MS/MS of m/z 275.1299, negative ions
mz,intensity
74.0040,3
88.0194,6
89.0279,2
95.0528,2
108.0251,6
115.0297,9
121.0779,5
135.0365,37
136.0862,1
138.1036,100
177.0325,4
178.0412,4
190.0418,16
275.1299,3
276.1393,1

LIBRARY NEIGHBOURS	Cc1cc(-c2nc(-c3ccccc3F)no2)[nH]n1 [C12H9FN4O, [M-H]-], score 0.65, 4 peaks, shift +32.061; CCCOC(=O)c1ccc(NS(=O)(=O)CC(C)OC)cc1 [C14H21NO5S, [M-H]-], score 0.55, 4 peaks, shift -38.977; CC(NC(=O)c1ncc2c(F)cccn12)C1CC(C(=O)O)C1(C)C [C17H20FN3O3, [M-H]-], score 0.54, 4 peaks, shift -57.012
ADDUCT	[M-H]-
FORMULA	C14H17FN4O
FRAGMENTS	190.0418 C9H5FN3O-, 138.1036 C7H12N3-, 135.0365 C7H4FN2-
SMILES	NC1CCC(CNc2nc(-c3ccc(F)cc3)no2)C1
NAME	rac-N-{[(1R,3S)-3-aminocyclopentyl]methyl}-3-(4-fluorophenyl)-1,2,4-oxadiazol-5-amine
INSTRUMENT	Bruker timsTOF Pro 2
COLLISION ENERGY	40 eV
CCS	168.1
